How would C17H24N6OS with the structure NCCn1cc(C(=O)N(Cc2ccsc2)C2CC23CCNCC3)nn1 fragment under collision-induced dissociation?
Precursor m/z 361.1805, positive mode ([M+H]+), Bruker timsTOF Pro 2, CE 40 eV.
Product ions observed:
+++ >30%: [97.0109]
++ 5-30%: [108.0808 111.0556 110.0968]
+ <5%: [206.1001 150.0367 109.0881]
